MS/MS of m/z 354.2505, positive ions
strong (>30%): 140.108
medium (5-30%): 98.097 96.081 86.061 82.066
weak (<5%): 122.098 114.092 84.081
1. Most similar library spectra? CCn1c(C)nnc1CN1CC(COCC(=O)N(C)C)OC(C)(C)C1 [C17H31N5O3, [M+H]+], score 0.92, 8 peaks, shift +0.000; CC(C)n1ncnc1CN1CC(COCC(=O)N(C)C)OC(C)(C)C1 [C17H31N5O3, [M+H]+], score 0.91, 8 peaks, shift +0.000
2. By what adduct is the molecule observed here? [M+H]+
3. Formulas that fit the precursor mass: C17H31N5O3 (+1.5 ppm), C16H36ClN3O3 (-3.7 ppm), C12H32ClN9O (+3.9 ppm), C12H29F2N9O (-8.7 ppm); 16 CHNOPSFCl formulas within 10 ppm
4. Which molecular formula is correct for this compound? C17H31N5O3
5. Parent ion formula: C17H32N5O3+
6. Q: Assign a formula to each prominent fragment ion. 140.108 C8H14NO+, 98.097 C6H12N+, 96.081 C6H10N+, 86.061 C4H8NO+, 82.066 C5H8N+
7. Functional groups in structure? amide; tertiary amine; morpholine
8. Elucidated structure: CCc1nnc(CN2CC(COCC(=O)N(C)C)OC(C)(C)C2)n1C
9. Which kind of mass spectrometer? Bruker timsTOF Pro 2
10. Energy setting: 60 eV
11. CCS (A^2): 186.8
